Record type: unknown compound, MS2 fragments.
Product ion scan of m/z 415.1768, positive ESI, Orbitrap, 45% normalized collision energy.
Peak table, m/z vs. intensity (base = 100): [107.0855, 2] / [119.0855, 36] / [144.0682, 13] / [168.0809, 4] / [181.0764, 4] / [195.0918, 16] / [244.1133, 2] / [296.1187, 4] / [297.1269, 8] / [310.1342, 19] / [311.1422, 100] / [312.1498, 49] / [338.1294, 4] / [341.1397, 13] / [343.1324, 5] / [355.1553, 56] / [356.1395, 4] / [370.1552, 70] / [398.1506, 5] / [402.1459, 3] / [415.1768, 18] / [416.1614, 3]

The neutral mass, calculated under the [M+H]+ assumption, is 415.1768 - 1.0073 = 414.1695 Da.
Neutral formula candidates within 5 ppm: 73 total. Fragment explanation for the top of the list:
C15H24FN8O3P +0.5 ppm, 97%
C24H22N4O3 +0.8 ppm, 98%
C14H20F2N10O3 +1.8 ppm, 98%
Fragment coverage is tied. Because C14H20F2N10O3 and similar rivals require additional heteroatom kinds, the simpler C24H22N4O3 is chosen (+0.8 ppm; RDBE 16).
Taking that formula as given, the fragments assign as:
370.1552 C23H20N3O2+, loss of formamide (or NH3 + CO) (CH3NO)
355.1553 C22H19N4O+, loss of acetic acid (C2H4O2)
341.1397 C21H17N4O+, loss of C3H6O2
312.1498 C21H18N3+, loss of C3H5NO3
310.1342 C21H16N3+, loss of C3H7NO3
195.0918 C13H11N2+, loss of C11H12N2O3
144.0682 C9H8N2+, loss of C15H15N2O3
Pretty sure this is Cc1cc(C(N)=O)ccc1-n1c(CCC(=O)O)ccc1-c1ccc(-n2ccnc2)cc1 - formula checks out as C24H22N4O3.
